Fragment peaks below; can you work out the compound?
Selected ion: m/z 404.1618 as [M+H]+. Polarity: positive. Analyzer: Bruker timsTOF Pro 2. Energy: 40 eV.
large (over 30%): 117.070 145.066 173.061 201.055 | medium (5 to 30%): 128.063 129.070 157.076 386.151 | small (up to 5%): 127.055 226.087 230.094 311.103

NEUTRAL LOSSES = H2O (water) to 386.151
FORMULA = C23H21N3O4
SMILES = CCc1ccc2oc(C(=O)Nc3c(C)n(C)n(-c4ccccc4)c3=O)cc(=O)c2c1
